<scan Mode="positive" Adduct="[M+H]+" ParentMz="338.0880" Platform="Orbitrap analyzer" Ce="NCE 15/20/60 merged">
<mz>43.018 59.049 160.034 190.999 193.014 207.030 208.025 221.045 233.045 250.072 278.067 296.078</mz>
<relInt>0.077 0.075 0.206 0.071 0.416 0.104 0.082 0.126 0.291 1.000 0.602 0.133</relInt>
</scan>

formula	C16H19NO3S2
smiles	CC(=O)OC(C)(C)C(=O)NCCc1ccc(-c2cccs2)s1
name	1-[(2-{[2,2'-bithiophene]-5-yl}ethyl)carbamoyl]-1-methylethyl acetate
